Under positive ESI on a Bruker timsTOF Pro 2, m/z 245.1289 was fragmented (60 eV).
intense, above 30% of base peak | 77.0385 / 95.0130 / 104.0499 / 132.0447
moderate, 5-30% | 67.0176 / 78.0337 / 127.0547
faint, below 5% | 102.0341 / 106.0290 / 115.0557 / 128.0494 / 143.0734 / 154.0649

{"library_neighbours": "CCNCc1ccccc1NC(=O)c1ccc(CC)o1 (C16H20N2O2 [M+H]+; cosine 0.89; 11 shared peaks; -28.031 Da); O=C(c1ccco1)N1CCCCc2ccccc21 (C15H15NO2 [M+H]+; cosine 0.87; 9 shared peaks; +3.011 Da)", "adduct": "[M+H]+", "candidate_formulas": "C6H18ClFN6O (+0.6 ppm), C14H16N2O2 (+1.8 ppm), C9H19F3N2S (-2.0 ppm), C7H13FN8O (+8.1 ppm); 12 CHNOPSFCl formulas within 10 ppm", "formula": "C14H16N2O2", "fragments": "154.0649 C11H8N+, 143.0734 C10H9N+, 132.0447 C8H6NO+, 104.0499 C7H6N+, 102.0341 C7H4N+, 95.0130 C5H3O2+, 77.0385 C6H5+, 67.0176 C4H3O+", "smiles": "CN(C)Cc1ccccc1NC(=O)c1ccoc1", "name": "N-{2-[(dimethylamino)methyl]phenyl}furan-3-carboxamide"}
